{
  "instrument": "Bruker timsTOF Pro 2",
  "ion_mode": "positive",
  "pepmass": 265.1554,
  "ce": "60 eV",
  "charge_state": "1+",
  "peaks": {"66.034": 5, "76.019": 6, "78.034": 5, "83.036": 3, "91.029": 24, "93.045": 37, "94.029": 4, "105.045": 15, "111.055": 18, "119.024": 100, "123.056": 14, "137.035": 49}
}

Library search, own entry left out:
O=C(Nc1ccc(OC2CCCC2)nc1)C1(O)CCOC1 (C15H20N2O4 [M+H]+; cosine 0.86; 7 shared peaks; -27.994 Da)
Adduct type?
[M+H]+
So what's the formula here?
C14H20N2O3
Write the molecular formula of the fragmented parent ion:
C14H21N2O3+
Formula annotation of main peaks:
137.035 C6H5N2O2+; 119.024 C6H3N2O+; 111.055 C5H7N2O+; 93.045 C5H5N2+; 91.029 C5H3N2+
Annotation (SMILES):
C(C)(C)COc1ccc(NC(=O)C2CCOC2)cn1
